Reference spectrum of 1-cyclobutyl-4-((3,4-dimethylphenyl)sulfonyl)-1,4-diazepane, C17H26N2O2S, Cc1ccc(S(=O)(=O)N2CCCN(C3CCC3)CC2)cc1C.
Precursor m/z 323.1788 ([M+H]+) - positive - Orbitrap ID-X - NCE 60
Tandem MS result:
big peaks [>30%]: [55.0540 [C4H7+] 83.0726 [C5H9N+] 82.0648 [C5H8N+] 70.0648 [C4H8N+] 209.0597 99.0914 [C5H11N2+] 58.0648 [C3H8N+] 69.0569 [C4H7N+] 44.0493 [C2H6N+]]
mid-size peaks [5-30%]: [68.0491 [C4H6N+] 133.0757 269.1319 [C13H21N2O2S+] 111.0914 [C6H11N2+] 113.1069 [C6H13N2+] 91.0540 [C7H7+] 123.0800 98.0835 [C5H10N2+] 169.0316 [C8H9O2S+] 84.0803 [C5H10N+] 87.0914]
